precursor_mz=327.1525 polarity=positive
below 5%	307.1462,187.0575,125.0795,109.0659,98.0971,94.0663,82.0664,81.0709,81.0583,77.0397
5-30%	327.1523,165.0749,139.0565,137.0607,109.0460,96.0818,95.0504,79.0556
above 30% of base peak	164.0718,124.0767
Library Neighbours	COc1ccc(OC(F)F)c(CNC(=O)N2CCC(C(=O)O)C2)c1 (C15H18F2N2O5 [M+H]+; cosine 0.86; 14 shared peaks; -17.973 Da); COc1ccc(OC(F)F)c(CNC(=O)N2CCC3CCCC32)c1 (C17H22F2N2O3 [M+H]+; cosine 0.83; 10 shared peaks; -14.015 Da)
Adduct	[M+H]+
Formula	C16H20F2N2O3
Fragments	307.1462 C16H20FN2O3+, 187.0575 C9H9F2O2+, 96.0818 C6H10N+
Smiles	C=C1CCN(C(=O)NCc2cc(OC)ccc2OC(F)F)CC1
Name	N-{[2-(difluoromethoxy)-5-methoxyphenyl]methyl}-4-methylidenepiperidine-1-carboxamide
Instrument	Bruker timsTOF Pro 2
Collision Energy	20/40/60 eV combined
Ccs	174.3
